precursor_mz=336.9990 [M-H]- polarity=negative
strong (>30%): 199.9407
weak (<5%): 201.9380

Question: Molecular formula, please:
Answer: C13H11ClN4OS2
Question: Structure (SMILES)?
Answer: O=C(NCCn1ccnc1)c1cnc(-c2ccc(Cl)s2)s1
Question: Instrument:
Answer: Bruker timsTOF Pro 2
Question: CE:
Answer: 40 eV
Question: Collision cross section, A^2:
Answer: 179.8
